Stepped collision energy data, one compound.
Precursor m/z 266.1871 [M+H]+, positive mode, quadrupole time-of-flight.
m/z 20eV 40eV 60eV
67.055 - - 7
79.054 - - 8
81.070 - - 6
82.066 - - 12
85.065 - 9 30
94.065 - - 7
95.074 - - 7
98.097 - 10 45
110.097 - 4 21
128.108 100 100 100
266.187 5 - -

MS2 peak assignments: 128.108 C7H14NO+, 110.097 C7H12N+, 98.097 C6H12N+, 85.065 C5H9O+, 82.066 C5H8N+
Candidate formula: C14H23N3O2
Please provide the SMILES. CC1CN(Cc2nc(C3CCCC3)no2)CC1CO
